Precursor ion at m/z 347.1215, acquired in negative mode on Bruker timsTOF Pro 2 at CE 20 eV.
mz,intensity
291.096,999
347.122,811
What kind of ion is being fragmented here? [M-H]-. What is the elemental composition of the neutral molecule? C18H18F2N2O3. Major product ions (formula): 291.096 C15H13F2N2O2-. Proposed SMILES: CCC(=O)NCC(=O)NCc1ccc(Oc2ccccc2F)c(F)c1.
